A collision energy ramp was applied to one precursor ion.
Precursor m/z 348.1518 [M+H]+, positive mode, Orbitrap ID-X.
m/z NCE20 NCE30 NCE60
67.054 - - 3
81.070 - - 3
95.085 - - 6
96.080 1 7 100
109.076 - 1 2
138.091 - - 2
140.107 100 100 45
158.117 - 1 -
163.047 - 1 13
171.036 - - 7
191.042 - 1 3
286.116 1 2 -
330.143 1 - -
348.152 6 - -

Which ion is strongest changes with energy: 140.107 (C8H14NO+) at the low end, 96.080 (C6H10N+) at the high end.
{"fragments": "163.047 C6H6F3N2+; 140.107 C8H14NO+; 96.080 C6H10N+", "formula": "C15H20F3N3O3", "smiles": "Cn1nc(C(F)(F)F)cc1CC(=O)N1CCCC(CCC(=O)O)C1"}
